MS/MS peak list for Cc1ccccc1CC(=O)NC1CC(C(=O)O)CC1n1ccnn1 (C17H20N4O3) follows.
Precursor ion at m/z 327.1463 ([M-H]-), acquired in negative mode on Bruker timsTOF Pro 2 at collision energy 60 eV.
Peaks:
mz[68.0247] = 100
mz[81.0451] = 7
mz[105.0699] = 5
mz[121.0772] = 2
mz[123.0934] = 33
mz[126.0550] = 5
mz[131.0504] = 10
mz[149.0723] = 2
